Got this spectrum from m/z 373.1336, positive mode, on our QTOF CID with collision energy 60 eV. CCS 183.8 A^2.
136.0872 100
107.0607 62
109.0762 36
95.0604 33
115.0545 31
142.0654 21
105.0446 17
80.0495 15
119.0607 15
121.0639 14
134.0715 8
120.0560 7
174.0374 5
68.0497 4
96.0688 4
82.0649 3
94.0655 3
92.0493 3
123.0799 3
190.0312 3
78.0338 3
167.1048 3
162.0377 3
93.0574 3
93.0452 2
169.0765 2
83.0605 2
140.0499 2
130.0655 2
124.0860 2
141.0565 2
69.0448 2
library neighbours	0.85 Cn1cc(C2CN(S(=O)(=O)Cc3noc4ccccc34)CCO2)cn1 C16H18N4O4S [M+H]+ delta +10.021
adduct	[M+H]+
candidate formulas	C13H23F2N2O6P (+0.4 ppm), C18H20N4O3S (+1.9 ppm), C16H22FN2O5P (+3.5 ppm), C18H20F4N2S (-5.4 ppm), C17H25Cl2F3O (+7.7 ppm); 112 CHNOPSFCl formulas within 10 ppm
formula	C18H20N4O3S
groups	sulfonamide; benzene ring; pyridine; morpholine; pyrazole
smiles	Cc1cnc2c(S(=O)(=O)N3CCOC(c4cnn(C)c4)C3)cccc2c1
name	3-methyl-8-{[2-(1-methyl-1H-pyrazol-4-yl)morpholin-4-yl]sulfonyl}quinoline
